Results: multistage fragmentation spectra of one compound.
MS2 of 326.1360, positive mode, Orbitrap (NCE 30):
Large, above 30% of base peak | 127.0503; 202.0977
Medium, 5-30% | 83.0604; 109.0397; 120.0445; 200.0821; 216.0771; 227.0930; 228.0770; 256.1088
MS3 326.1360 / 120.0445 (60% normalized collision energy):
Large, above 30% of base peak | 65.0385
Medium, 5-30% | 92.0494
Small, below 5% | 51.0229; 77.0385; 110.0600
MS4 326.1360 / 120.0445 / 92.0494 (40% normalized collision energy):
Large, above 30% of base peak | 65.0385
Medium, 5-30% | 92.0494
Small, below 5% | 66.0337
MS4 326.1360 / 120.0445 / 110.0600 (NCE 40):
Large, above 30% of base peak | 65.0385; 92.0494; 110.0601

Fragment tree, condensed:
C15H16N7O2+, minus C8H10N6O gives C7H6NO+, minus CO gives C6H6N+
Q: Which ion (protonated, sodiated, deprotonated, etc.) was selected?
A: [M+H]+
Q: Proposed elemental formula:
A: C15H15N7O2
Q: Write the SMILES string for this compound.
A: Cn1ccnc1C(=O)c1ccc(NC(=O)CCn2cnnn2)cc1
